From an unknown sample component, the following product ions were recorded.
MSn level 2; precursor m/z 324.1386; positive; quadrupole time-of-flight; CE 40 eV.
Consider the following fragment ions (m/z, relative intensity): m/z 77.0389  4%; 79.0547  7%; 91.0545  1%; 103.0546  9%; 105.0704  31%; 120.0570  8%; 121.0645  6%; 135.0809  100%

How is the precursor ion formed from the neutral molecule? [M+H]+. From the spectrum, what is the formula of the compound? C15H21N3O3S. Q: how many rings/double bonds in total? 7. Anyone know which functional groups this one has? sulfone; methoxy; benzene ring. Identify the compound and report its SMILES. COc1ccc(CCS(=O)(=O)c2nnc(C)n2C(C)C)cc1.
